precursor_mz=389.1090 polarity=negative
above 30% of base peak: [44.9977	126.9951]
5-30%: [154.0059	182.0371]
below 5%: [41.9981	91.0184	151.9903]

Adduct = [M+HCOO]-
Formula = C16H19ClF2N2O2
Groups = urea; benzene ring; aryl chloride
Smiles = O=C(NC1CCC(F)(F)CC1)NC1CCOc2c(Cl)cccc21
Instrument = Orbitrap ID-X
Collision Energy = 60% (normalized)
